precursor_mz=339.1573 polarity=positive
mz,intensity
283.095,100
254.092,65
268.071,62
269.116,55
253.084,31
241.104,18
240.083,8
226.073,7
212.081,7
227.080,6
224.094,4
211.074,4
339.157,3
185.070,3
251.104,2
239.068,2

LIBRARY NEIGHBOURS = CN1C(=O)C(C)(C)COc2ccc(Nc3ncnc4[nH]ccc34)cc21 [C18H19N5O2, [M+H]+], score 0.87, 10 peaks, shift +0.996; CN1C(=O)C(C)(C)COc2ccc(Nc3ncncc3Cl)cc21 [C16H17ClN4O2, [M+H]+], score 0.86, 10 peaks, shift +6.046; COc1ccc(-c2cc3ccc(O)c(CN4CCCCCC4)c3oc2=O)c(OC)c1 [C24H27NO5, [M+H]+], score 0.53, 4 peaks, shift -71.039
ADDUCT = [M+H]+
CANDIDATE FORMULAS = C17H18N6O2 (+2.7 ppm), C12H16F2N10 (-8.1 ppm), C19H27ClOS (+8.6 ppm); 55 CHNOPSFCl formulas within 10 ppm
FORMULA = C17H18N6O2
FRAGMENTS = 283.095 C13H11N6O2+; 269.116 C13H13N6O+; 268.071 C12H8N6O2+; 253.084 C12H9N6O+; 226.073 C11H8N5O+; 224.094 C12H10N5+; 211.074 C10H7N6+; 185.070 C11H9N2O+
SMILES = CN1C(=O)C(C)(C)COc2ccc(Nc3ncnc4[nH]ncc34)cc21
INSTRUMENT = Bruker timsTOF Pro 2
COLLISION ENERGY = 40 eV
CCS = 183.2
